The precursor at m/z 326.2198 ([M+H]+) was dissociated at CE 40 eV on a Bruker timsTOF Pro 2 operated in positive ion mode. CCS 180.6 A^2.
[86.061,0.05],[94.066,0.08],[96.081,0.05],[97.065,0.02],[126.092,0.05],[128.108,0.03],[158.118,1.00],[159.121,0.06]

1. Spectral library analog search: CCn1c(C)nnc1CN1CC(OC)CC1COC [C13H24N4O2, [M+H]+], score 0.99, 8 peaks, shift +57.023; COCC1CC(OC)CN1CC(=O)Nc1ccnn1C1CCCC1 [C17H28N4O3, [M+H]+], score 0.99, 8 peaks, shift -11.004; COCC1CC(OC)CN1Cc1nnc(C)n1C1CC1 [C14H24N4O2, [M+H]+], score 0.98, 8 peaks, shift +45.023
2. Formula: C15H27N5O3
3. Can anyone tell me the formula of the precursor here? C15H28N5O3+
4. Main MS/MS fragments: 158.118 C8H16NO2+; 94.066 C6H8N+; 86.061 C4H8NO+
5. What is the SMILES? COCC1CC(OC)CN1Cc1nnnn1CC1CCOCC1
